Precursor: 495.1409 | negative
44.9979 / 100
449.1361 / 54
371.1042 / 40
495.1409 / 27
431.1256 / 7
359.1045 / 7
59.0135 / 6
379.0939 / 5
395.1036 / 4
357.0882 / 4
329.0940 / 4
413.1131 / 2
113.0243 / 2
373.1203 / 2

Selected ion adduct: [M+HCOO]-. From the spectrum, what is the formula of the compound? C23H27ClO7. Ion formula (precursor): C24H28ClO9-. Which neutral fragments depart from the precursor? CH2O2 (formic acid from the adduct) to 449.1361. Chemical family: Organooxygen compounds / Carbohydrates and carbohydrate conjugates. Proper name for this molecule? Empagliflozin. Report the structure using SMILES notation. OCC1OC(c2ccc(Cl)c(Cc3ccc(OC4CCOC4)cc3)c2)C(O)C(O)C1O. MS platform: Orbitrap ID-X. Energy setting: NCE 20.
